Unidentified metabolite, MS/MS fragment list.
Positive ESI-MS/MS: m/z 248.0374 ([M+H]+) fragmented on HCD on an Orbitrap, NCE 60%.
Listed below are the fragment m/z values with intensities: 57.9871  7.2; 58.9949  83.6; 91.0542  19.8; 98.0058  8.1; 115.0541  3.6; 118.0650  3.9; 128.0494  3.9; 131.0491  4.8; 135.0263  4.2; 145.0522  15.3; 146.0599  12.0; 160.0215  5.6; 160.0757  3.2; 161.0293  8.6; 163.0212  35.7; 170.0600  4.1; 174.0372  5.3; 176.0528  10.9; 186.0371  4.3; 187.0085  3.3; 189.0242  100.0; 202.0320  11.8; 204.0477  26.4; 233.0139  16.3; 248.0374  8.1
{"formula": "C12H9NO3S", "groups": "carboxylic acid, benzene ring, thiazole", "smiles": "O=C(O)c1cnc(-c2ccc3c(c2)CCO3)s1", "name": "2-(2,3-dihydro-1-benzofuran-5-yl)-1,3-thiazole-5-carboxylic acid"}
